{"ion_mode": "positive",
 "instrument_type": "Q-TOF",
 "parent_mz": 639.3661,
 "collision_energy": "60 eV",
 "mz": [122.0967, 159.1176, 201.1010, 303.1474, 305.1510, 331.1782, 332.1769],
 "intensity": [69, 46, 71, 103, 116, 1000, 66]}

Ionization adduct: [2M+Na]+. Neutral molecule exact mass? 308.1889. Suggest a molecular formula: C20H24N2O. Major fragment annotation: 331.1782 C20H24N2NaO+; 303.1474 C18H20N2NaO+; 201.1010 C10H14N2NaO+. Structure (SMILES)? Cc1cccc(NC(=O)CNC2(c3ccccc3)CCC2)c1C.
